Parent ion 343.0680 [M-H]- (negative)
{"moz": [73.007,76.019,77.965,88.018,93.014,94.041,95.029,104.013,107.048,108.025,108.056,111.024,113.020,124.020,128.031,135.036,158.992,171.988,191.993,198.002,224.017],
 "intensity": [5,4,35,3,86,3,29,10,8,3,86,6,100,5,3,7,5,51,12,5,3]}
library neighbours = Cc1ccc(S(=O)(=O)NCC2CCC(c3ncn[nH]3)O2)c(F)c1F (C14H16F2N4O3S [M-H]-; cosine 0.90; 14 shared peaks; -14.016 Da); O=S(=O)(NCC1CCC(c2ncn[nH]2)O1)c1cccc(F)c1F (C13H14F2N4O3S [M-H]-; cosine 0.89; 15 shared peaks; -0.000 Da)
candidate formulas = C13H14F2N4O3S (-0.6 ppm), C9H18Cl2N6O4 (-4.0 ppm), C11H8N10O4 (+6.6 ppm), C7H16F4N4O5S (-7.2 ppm), C13H23ClFO3PS (-7.4 ppm); 112 CHNOPSFCl formulas within 10 ppm
formula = C13H14F2N4O3S
fragments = 171.988 C6H3FNO2S-, 113.020 C6H3F2-, 108.056 C5H6N3-
rdbe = 8
groups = sulfonamide; benzene ring; aryl fluoride
smiles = O=S(=O)(NCC1CCC(c2ncn[nH]2)O1)c1ccc(F)cc1F
instrument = Bruker timsTOF Pro 2
collision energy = 60 eV
ccs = 169.6
